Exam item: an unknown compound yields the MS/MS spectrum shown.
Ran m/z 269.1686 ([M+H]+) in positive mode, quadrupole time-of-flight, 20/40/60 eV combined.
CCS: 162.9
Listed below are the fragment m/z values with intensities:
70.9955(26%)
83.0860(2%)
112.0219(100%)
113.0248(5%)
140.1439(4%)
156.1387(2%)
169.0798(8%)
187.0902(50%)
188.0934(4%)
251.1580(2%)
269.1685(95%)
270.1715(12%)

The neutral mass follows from [M+H]+ as 269.1686 - 1.0073 = 268.1613 Da.
13 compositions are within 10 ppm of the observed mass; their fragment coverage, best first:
C14H24N2OS +1.5 ppm, 90%
C12H26FO3P +3.6 ppm, 25%
C7H21FN8S +7.2 ppm, 17%
Evidence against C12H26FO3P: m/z 112.0219 is matched only by C5H6NS+ from C14H24N2OS.
C14H24N2OS is favoured by the fragmentation data (+1.5 ppm; RDBE 4).
The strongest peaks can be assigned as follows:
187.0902 C8H15N2OS+, loss of C6H10
169.0798 C8H13N2S+, loss of C6H12O
140.1439 C9H18N+, loss of C5H7NOS
112.0219 C5H6NS+, loss of C9H19NO
The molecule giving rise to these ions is C1CCCCC1N(Cc1csc(C)n1)CC(C)O (C14H24N2OS).
